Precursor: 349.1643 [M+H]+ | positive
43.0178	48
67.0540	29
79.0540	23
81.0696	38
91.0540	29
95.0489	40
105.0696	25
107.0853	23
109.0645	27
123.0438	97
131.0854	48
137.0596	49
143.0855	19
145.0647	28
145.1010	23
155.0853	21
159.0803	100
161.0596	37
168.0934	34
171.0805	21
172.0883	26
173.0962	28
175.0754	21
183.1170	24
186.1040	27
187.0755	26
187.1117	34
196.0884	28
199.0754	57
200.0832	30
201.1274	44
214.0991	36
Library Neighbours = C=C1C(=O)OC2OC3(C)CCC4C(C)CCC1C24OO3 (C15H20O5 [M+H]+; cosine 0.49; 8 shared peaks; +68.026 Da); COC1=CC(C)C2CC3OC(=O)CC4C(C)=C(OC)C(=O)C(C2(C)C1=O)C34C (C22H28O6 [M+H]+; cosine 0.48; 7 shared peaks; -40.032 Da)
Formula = C19H24O6
Groups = ester; ketone; furan
Smiles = CC(=O)OC1CCC(C)C2(C)C(OC(C)=O)c3c(C)coc3C(=O)C12
Instrument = Orbitrap ID-X
Collision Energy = NCE 60%
